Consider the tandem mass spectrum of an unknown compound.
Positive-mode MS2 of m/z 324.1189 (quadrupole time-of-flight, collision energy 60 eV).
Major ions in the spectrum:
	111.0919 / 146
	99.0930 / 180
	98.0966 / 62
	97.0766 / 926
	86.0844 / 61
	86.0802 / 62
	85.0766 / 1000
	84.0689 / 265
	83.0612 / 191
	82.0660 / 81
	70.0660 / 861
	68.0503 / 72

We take [M+H]+, so the intact neutral weighs 324.1189 - 1.0073 = 323.1116 Da.
Taking C15H18FN3O2S from the 57 candidates at 10 ppm (+3.9 ppm error, RDBE 8).
Product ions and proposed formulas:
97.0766 C5H9N2+, loss of C10H10FNO2S
85.0766 C4H9N2+, loss of C11H10FNO2S
84.0689 C4H8N2+, loss of C11H11FNO2S
83.0612 C4H7N2+, loss of C11H12FNO2S
70.0660 C4H8N+, loss of C11H11FN2O2S
Substructures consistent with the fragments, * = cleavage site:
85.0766 *N1CCN(*)CC1
84.0689 *N1CCN(*)CC1
83.0612 *N1CCN(*)CC1
70.0660 *N(*)C1CCC1
The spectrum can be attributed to 2-[(4-cyclobutylpiperazin-1-yl)sulfonyl]-6-fluorobenzonitrile, C15H18FN3O2S, N#Cc1c(F)cccc1S(=O)(=O)N1CCN(C2CCC2)CC1.
